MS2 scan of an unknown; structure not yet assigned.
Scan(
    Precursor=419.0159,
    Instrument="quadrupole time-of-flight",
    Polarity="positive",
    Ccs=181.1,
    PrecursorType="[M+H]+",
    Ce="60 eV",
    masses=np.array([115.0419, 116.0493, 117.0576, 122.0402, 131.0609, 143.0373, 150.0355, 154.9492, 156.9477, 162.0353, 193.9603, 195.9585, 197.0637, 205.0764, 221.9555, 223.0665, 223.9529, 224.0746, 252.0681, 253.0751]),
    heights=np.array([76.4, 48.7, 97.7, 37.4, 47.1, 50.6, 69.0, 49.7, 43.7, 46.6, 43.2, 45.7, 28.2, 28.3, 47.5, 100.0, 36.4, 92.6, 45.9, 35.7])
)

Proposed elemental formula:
C17H12BrFN4O3
Propose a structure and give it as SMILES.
COC(=O)c1cc(NC(=O)c2cn(-c3ccccc3Br)nn2)ccc1F
